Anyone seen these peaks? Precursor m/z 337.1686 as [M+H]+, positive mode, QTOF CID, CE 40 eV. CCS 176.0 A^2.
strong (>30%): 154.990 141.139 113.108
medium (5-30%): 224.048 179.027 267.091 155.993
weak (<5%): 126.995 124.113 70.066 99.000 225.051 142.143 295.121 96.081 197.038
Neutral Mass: 336.1605
Precursor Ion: C18H26ClN2O2+
Diagnostic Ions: 70.066 = pyrrolinium (proline/pyrrolidine immonium)
Formula: C18H25ClN2O2
Rdbe: 7
Smiles: CC(C)Oc1ccc(Cl)cc1C(=O)N1CCC(N2CCCC2)C1
